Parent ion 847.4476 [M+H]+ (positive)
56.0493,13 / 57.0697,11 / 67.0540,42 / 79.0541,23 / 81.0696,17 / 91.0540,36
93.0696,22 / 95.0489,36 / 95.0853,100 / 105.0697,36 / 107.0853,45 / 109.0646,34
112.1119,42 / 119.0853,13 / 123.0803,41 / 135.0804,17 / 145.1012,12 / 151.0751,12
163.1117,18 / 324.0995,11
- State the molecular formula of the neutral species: C46H62N4O11
- Identify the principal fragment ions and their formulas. 107.0853 C8H11+; 95.0853 C7H11+; 67.0540 C5H7+
- Which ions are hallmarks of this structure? 57.0697 = butyl cation
- Chemical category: Macrolactams
- Inferred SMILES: O=C1Nc2c(O)c3c(O)c(C)c4c(c3c3c2=NC2(CCN(CC(C)C)CC2)N=3)C(=O)C(C)(OC=CC(OC)C(C)C(OC(C)=O)C(C)C(O)C(C)C(O)C(C)C=CC=C1C)O4
- Can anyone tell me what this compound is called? rifabutin
- Instrument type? Orbitrap ID-X
- Which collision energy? 60% (normalized)
